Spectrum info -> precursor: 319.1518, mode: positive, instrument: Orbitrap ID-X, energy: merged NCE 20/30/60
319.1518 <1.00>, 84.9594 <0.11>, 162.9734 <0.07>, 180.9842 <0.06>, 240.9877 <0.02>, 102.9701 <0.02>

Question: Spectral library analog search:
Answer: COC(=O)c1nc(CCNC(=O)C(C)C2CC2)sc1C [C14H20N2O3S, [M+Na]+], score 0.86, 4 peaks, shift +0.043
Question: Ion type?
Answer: [M+Na]+
Question: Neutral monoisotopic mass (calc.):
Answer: 296.1624
Question: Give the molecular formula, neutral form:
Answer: C16H24O5
Question: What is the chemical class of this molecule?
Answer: Sesquiterpenoids
Question: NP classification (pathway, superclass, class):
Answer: Terpenoids / Sesquiterpenoids
Question: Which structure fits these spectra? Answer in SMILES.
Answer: C1(O)C(C(=C)C(=O)OC)C(O)CC(C)(C=C)C1C(=C)CO
Question: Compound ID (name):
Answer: METHYL 2-[4-ETHENYL-2,6-DIHYDROXY-3-(3-HYDROXYPROP-1-EN-2-YL)-4-METHYLCYCLOHEXYL]PROP-2-ENOATE
Question: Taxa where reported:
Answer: Centaurea aspera
